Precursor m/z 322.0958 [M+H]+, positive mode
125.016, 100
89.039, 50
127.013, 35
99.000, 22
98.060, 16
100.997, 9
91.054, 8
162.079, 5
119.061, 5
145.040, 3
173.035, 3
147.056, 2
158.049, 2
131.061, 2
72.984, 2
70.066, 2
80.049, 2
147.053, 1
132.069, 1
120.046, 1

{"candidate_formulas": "C10H19ClF3N3OS (-1.3 ppm), C15H16ClN3O3 (+1.6 ppm), C10H21F2NO4S2 (+1.6 ppm), C8H13ClFN9O2 (+6.4 ppm), C14H13F2N5S (+7.9 ppm); 68 CHNOPSFCl formulas within 10 ppm", "formula": "C15H16ClN3O3", "diagnostic_ions": "125.016 = chlorobenzyl; 91.054 = benzyl/tropylium", "smiles": "COc1ccc(Cl)cc1Cc1noc(C2(C)CNC(=O)C2)n1", "instrument": "Bruker timsTOF Pro 2", "collision_energy": "60 eV", "ccs": "170.6"}
